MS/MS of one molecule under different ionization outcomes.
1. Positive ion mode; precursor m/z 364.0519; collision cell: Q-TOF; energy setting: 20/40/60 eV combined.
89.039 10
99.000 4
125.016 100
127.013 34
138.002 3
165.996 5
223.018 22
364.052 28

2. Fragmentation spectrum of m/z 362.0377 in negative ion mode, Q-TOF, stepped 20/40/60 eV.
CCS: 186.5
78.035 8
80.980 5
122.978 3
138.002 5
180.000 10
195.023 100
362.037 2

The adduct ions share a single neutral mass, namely 363.0446 from 364.0519 as [M+H]+; 363.0450 from 362.0377 as [M-H]-.
So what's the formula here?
C16H14ClN3O3S
Interpreted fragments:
from the [M+H]+ precursor, 223.018 C9H7N2O3S+, 165.996 C7H4NO2S+, 125.016 C7H6Cl+, 89.039 C7H5+
Title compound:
N-[(2-chlorophenyl)methyl]-1,3-dimethyl-2,4-dioxo-1H,2H,3H,4H-thieno[2,3-d]pyrimidine-6-carboxamide
Inferred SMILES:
Clc1ccccc1CNC(=O)c1cc2c(=O)n(C)c(=O)n(C)c2s1
